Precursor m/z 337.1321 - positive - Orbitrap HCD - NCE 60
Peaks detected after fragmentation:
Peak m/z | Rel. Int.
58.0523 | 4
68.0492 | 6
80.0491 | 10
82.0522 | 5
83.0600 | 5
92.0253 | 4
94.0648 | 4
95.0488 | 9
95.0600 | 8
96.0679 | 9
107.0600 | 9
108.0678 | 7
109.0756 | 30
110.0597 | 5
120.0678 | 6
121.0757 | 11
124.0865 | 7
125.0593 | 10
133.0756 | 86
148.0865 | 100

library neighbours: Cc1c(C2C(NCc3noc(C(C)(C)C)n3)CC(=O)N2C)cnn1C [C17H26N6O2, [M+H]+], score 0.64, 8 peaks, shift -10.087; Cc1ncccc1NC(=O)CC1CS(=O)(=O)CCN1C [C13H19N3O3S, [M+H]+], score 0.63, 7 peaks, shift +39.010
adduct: [M+H]+
candidate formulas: C15H20N4O3S (-2.3 ppm), C15H23ClF2N2S (+2.9 ppm), C13H14F2N8O (-3.1 ppm), C15H17FN4O4 (+4.3 ppm); 32 CHNOPSFCl formulas within 5 ppm
formula: C15H20N4O3S
precursor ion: C15H21N4O3S+
fragments: 148.0865 C8H10N3+, 133.0756 C8H9N2+, 109.0756 C6H9N2+
smiles: c1ccc(OC)cc1S(=O)(=O)N1CC(N)C(c2cn(C)cn2)C1
